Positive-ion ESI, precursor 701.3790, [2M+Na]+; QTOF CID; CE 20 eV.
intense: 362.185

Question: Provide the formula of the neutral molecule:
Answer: C20H25N3O2
Question: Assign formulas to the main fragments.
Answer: 362.185 C20H25N3NaO2+
